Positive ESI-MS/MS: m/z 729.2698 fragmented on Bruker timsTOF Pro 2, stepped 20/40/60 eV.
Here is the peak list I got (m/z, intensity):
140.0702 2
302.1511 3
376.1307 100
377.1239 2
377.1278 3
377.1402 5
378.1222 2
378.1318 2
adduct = [2M+Na]+
formula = C16H23N3O4S
groups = amide; tertiary amine; aniline nitrogen; sulfonamide; benzene ring; morpholine
smiles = CN1CCOC(C(=O)N2CCN(S(C)(=O)=O)c3ccccc3C2)C1
